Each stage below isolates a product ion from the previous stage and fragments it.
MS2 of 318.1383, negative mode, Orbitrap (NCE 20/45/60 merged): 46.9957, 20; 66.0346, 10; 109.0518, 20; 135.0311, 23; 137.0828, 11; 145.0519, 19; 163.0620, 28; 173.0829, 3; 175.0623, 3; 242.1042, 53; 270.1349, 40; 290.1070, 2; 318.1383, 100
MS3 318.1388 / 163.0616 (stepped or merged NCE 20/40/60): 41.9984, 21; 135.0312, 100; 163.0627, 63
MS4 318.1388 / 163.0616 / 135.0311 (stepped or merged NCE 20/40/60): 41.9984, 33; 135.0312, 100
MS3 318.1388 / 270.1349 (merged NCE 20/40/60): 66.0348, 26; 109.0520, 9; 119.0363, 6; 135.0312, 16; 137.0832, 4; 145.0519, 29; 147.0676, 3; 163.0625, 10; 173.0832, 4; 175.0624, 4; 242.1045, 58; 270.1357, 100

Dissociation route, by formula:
C15H20N5OS-, minus C8H13NS gives C7H7N4O-, minus C2H4 gives C5H3N4O-
C15H20N5OS-, minus CH4S gives C14H16N5O-
{"adduct": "[M-H]-", "formula": "C15H21N5OS", "smiles": "CSCCC(C(=O)Nc1n[nH]c(C2CCC2)n1)n1cccc1"}
